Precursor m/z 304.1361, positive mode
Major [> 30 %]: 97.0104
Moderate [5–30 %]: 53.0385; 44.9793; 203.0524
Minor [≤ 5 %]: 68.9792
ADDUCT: [M+H]+
FORMULA: C17H21NO2S
PRECURSOR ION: C17H22NO2S+
FRAGMENTS: 203.0524 C12H11OS+, 97.0104 C5H5S+, 53.0385 C4H5+
SMILES: c1csc(COc2ccc(CNCC3CCCO3)cc2)c1
INSTRUMENT: Orbitrap ID-X, MSn scans merged into one pseudo-MS2
COLLISION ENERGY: merged NCE 15/20/40/60
